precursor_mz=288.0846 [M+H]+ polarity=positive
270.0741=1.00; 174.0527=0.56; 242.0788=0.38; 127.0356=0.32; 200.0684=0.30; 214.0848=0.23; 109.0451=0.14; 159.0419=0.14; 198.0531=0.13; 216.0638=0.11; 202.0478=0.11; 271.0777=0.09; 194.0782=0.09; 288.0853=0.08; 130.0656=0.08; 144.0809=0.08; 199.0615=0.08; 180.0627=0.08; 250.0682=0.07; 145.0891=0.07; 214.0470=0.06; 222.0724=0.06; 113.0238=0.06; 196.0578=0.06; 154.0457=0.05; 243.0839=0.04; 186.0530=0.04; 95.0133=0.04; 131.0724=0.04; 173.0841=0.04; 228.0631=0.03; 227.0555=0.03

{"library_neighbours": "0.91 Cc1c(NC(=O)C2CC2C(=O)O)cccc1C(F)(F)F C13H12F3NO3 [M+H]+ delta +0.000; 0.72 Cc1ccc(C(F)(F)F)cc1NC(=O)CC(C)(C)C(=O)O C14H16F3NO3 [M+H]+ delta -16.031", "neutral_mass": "287.0769", "formula": "C13H12F3NO3", "smiles": "Cc1ccc(NC(=O)C2CC2C(=O)O)cc1C(F)(F)F", "instrument": "Bruker timsTOF Pro 2", "collision_energy": "stepped 20/40/60 eV"}
